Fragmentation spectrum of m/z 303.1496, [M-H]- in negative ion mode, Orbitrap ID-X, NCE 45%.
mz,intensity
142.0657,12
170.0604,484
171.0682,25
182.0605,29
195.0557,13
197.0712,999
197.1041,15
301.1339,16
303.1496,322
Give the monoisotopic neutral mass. 304.1576. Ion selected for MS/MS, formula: C20H19N2O-. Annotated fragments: 197.0712 C12H9N2O-; 170.0604 C11H8NO-. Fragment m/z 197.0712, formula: C12H9N2O-. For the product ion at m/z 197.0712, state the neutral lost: C8H10. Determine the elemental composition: C20H20N2O. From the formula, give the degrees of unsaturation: 12. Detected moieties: tertiary amine, benzene ring, pyridine. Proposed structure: Cc1ccc(CN2CCc3[nH]c4ccccc4c(=O)c3C2)cc1.
